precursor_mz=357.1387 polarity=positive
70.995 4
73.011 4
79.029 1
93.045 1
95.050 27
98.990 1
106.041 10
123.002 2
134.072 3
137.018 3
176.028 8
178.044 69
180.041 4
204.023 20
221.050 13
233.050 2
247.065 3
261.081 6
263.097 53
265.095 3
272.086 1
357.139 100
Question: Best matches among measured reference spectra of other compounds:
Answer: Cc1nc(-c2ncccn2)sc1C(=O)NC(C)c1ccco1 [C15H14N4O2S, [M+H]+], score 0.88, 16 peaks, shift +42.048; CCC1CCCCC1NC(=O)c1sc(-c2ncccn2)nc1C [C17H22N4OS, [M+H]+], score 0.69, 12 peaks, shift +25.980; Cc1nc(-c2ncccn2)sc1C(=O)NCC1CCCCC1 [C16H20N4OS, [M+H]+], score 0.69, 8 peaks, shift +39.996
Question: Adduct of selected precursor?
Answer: [M+H]+
Question: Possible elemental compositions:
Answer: C12H19F3N4O5 (+1.9 ppm), C18H20N4O2S (+2.0 ppm), C17H22ClF5 (-4.5 ppm), C17H25Cl2F3 (+8.1 ppm); 83 CHNOPSFCl formulas within 10 ppm
Question: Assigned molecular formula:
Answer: C18H20N4O2S
Question: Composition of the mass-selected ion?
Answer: C18H21N4O2S+
Question: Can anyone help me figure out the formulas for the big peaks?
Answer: 263.097 C12H15N4OS+, 261.081 C12H13N4OS+, 221.050 C9H9N4OS+, 204.023 C9H6N3OS+, 178.044 C8H8N3S+, 176.028 C8H6N3S+, 95.050 C6H7O+
Question: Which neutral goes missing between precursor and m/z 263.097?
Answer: C6H6O
Question: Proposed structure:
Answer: Cc1ccc(CN(C(=O)c2sc(-c3ncccn3)nc2C)C(C)C)o1
Question: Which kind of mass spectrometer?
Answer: Bruker timsTOF Pro 2
Question: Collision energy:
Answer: stepped 20/40/60 eV
Question: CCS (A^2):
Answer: 182.0
